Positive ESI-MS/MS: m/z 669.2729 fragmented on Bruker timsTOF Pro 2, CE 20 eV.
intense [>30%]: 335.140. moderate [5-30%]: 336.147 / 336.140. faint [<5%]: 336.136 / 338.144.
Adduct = [2M+H]+
Formula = C17H19FN2O4
Rdbe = 9
